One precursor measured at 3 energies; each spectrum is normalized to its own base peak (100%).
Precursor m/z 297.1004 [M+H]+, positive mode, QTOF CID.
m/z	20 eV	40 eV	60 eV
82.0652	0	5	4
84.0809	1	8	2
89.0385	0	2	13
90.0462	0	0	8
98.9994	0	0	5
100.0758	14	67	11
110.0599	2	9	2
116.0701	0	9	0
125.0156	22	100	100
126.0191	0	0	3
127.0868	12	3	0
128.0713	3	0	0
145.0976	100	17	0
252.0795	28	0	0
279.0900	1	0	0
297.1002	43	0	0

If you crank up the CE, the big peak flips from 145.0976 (C6H13N2O2+) to 125.0156 (C7H6Cl+).
Which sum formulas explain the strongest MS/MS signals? 252.0795 C13H15ClNO2+, 145.0976 C6H13N2O2+, 127.0868 C6H11N2O+, 125.0156 C7H6Cl+, 100.0758 C5H10NO+, 89.0385 C7H5+
Formula: C14H17ClN2O3
What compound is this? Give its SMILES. NC(=O)C1(O)CCCN(C(=O)Cc2ccccc2Cl)C1
Best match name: 1-[2-(2-chlorophenyl)acetyl]-3-hydroxypiperidine-3-carboxamide
